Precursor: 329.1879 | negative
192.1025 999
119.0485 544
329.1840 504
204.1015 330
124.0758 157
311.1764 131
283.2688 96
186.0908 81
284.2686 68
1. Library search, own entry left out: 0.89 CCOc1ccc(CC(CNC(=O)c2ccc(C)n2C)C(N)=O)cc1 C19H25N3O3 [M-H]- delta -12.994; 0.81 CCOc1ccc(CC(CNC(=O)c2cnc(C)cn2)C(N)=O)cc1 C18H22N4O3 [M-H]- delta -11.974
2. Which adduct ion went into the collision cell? [M-H]-
3. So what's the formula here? C19H26N2O3
4. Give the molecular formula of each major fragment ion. 311.1764 C19H23N2O2-, 204.1015 C12H14NO2-, 192.1025 C11H14NO2-, 124.0758 C7H10NO-, 119.0485 C8H7O-
5. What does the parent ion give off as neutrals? H2O (water) to 311.1764
6. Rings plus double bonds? 8
7. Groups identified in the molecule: amide, benzene ring
8. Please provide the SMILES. CCOc1ccc(CC(CNC(=O)C2CC=CCC2)C(N)=O)cc1
9. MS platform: Bruker timsTOF Pro 2
10. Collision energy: 20/40/60 eV combined
11. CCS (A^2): 191.1
